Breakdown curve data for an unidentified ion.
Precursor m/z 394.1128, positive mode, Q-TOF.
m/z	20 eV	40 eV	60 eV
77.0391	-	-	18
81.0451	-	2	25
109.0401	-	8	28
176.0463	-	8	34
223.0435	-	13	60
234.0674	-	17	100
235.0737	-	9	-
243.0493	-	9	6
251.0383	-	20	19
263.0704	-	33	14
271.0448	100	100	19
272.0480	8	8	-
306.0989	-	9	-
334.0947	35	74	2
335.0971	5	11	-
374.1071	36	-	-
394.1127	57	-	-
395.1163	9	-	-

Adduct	[M+H]+
Fragments	374.1071 C17H14F2N5O3+; 334.0947 C17H12N5O3+; 271.0448 C10H6F3N4O2+; 109.0401 C5H5N2O+; 81.0451 C4H5N2+; 77.0391 C6H5+
Formula	C17H14F3N5O3
Smiles	COc1ccc(-n2ncc(C(=O)Nc3cc(C)ccc3O)c2C(F)(F)F)nn1
